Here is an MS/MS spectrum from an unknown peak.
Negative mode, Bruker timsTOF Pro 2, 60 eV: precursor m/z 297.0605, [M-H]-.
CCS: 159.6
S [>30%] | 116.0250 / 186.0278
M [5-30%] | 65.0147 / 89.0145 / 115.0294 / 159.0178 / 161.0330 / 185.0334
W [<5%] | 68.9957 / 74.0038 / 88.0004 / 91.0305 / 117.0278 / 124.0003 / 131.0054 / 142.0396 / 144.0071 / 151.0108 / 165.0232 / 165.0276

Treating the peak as [M-H]- leaves a neutral of 297.0605 + 1.0073 = 298.0678 Da.
56 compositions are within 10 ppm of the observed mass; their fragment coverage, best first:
C12H9F3N4O2 +0.1 ppm, 100%
C12H12F2N4OS -7.4 ppm, 98%
C10H14N6OS2 +2.4 ppm, 97%
Note: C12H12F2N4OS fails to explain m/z 68.9957, but C12H9F3N4O2 accounts for it as CF3-.
Since C12H9F3N4O2 explains more fragment intensity than any rival, it was chosen (+0.1 ppm, RDBE 9).
Breaking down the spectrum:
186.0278 C7H3F3N3-, loss of C5H5NO2
185.0334 C8H4F3N2-, loss of C4H4N2O2
161.0330 C6H4F3N2-, loss of C6H4N2O2
159.0178 C6H2F3N2-, loss of C6H6N2O2
116.0250 C6H2N3-, loss of C6H6F3NO2
115.0294 C7H3N2-, loss of C5H5F3N2O2
68.9957 CF3-, loss of C11H8N4O2
65.0147 C3HN2-, loss of C9H7F3N2O2
Hence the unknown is CN1C(=O)CC(Nc2nc(C(F)(F)F)ccc2C#N)C1=O, corresponding to C12H9F3N4O2.
